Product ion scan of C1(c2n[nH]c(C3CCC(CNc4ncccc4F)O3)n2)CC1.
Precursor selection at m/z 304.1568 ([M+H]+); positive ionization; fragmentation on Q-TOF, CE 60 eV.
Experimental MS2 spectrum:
- HIGH (over 30%): 96.0250 / 125.0521 / 151.0678
- MID (5 to 30%): 76.0187 / 112.0439 / 113.0515 / 131.0620 / 137.0519
